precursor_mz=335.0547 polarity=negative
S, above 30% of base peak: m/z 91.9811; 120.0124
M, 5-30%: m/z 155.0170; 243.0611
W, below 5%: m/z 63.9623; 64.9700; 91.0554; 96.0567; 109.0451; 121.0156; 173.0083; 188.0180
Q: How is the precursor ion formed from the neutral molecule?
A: [M-H]-
Q: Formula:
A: C12H17FN2O4S2
Q: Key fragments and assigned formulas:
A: 243.0611 C10H12FN2O2S-, 120.0124 C3H6NO2S-, 91.9811 CH2NO2S-
Q: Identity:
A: N-[2-(1,1-dioxo-1lambda6,2-thiazolidin-2-yl)ethyl]-2-fluoro-6-methylbenzene-1-sulfonamide
Q: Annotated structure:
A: Cc1cccc(F)c1S(=O)(=O)NCCN1CCCS1(=O)=O
Q: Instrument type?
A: Bruker timsTOF Pro 2
Q: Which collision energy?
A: 40 eV
Q: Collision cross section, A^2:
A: 171.2
